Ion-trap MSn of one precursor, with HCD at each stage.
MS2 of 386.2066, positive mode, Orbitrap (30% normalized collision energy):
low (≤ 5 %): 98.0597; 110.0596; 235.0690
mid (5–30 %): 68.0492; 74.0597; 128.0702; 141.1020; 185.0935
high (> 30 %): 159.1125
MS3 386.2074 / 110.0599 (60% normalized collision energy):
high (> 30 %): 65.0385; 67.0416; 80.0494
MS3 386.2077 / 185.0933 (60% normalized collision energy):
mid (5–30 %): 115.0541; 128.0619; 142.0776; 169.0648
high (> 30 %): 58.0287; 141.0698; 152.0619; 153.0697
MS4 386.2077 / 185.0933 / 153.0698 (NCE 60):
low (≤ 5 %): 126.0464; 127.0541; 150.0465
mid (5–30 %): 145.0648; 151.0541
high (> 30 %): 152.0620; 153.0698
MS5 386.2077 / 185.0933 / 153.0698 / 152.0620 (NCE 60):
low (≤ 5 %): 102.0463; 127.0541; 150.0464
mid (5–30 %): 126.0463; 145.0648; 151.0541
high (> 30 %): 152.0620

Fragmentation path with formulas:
C21H28N3O4+, minus C15H20N2O3 gives C6H8NO+
C21H28N3O4+, minus C13H15NO gives C8H13N2O3+
{"adduct": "[M+H]+", "formula": "C21H27N3O4", "smiles": "CNC(=O)CC1CN(C(=O)NCCc2ccc(OC)c3ccccc23)CC1O"}
